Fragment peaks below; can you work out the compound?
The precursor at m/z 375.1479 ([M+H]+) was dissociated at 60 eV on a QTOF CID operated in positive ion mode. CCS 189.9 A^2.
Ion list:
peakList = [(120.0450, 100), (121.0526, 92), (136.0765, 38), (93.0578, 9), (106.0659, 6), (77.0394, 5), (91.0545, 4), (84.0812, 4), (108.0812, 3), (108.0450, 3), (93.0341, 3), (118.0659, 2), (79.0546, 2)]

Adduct [M+H]+ -> M = 375.1479 - 1.0073 = 374.1406 Da
Q: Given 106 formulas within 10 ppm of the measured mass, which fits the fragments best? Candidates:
C19H15FN8 +0.7 ppm, 100%
C11H16F6N8 +1.1 ppm, 100%
C20H23ClN2O3 +2.4 ppm, 100%
C26H18N2O -3.4 ppm, 100%
Both C20H23ClN2O3 and C19H15FN8 account for the product ions equally. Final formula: C20H23ClN2O3 (+2.4 ppm, RDBE 10).
Assign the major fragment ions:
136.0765 C8H10NO+, loss of C12H14ClNO2
120.0450 C7H6NO+, loss of C13H18ClNO2
106.0659 C7H8N+, loss of C13H16ClNO3
93.0578 C6H7N+, loss of C14H17ClNO3
91.0545 C7H7+, loss of C13H17ClN2O3
84.0812 C5H10N+, loss of C15H14ClNO3; tetrahydropyridinium (piperidine type)
77.0394 C6H5+, loss of C14H19ClN2O3; phenyl
Substructure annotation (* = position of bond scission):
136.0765 *CNc1ccccc1OC
120.0450 *Nc1ccccc1OC
106.0659 *CNc1ccccc1*
93.0578 *Nc1ccccc1*
Identified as COc1ccccc1NCC(=O)N1CCC(Oc2ccccc2Cl)CC1 (molecular formula C20H23ClN2O3).
